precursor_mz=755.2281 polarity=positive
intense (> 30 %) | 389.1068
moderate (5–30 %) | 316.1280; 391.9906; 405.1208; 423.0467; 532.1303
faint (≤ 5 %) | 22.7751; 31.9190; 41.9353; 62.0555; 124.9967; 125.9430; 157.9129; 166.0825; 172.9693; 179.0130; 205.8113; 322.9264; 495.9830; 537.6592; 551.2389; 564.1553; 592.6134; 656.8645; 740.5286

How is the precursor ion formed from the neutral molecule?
[2M+Na]+
Provide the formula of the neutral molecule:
C18H17F3N2O3
Report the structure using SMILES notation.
COCC1(NC(=O)c2cccc(C(F)(F)F)n2)COc2ccccc2C1
Which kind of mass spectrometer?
Bruker timsTOF Pro 2
Collision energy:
stepped 20/40/60 eV
CCS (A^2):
242.2
